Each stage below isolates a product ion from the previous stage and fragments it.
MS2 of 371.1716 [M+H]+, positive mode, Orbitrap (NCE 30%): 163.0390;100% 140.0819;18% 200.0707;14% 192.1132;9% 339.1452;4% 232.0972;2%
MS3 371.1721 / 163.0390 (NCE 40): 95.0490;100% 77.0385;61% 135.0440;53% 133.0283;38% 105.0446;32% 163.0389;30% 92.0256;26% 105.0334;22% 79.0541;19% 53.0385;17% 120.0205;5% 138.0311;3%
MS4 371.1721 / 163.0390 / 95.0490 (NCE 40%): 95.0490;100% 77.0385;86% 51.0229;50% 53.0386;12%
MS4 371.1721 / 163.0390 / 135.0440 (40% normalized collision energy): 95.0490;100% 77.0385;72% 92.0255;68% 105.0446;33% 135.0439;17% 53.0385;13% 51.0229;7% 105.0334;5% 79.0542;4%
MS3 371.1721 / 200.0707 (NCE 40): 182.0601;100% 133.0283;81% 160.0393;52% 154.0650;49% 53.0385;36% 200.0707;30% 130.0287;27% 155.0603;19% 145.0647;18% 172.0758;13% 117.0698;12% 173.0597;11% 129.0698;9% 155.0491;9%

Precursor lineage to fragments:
C19H23N4O4+, minus C10H16N4O gives C9H7O3+, minus C3O2 gives C6H7O+
C19H23N4O4+, minus C10H16N4O gives C9H7O3+, minus CO gives C8H7O2+
C19H23N4O4+, minus C7H13N3O2 gives C12H10NO2+
- Which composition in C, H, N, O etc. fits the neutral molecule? C19H22N4O4
- Putative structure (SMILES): COC(=O)c1ccccc1C(=O)N1CCC(Oc2ccc(N(C)C)nn2)C1
- Name: methyl 2-(3-{[6-(dimethylamino)pyridazin-3-yl]oxy}pyrrolidine-1-carbonyl)benzoate
